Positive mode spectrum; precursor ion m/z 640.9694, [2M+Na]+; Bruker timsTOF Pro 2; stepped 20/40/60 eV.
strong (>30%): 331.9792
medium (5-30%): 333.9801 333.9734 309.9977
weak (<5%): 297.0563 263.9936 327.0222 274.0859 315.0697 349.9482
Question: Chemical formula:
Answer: C10H12ClNO4S2
